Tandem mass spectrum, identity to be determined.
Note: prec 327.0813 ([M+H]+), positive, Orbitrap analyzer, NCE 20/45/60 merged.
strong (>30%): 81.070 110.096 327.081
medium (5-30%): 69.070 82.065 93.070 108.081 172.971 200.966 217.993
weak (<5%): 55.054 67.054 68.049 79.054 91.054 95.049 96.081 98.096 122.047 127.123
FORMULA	C13H19BrN4O
SMILES	Cn1ncc(Br)c1CC(=O)NC12CCCC1NCC2
